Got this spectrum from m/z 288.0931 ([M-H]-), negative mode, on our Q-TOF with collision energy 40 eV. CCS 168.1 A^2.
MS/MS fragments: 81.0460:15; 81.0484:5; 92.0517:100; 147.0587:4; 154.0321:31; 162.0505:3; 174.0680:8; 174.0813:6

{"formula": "C13H15N5OS", "groups": "amide; thioether; benzene ring", "smiles": "C=CCn1c(N)nnc1SCC(=O)Nc1ccccc1"}
